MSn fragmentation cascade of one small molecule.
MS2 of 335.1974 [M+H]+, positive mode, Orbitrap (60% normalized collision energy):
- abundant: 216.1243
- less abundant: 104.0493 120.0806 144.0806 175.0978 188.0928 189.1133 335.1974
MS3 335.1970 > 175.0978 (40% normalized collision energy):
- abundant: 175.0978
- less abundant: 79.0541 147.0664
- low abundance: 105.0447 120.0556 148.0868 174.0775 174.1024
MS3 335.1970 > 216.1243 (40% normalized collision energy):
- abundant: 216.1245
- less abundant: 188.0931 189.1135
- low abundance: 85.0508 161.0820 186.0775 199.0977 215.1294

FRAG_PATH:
C19H23N6+ -(C10H12N2)-> C9H11N4+
C19H23N6+ -(C8H9N)-> C11H14N5+
1. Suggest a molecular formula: C19H22N6
2. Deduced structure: c1ccc(N2CCN(c3c4c(nc5ncnn35)CCCC4)CC2)cc1
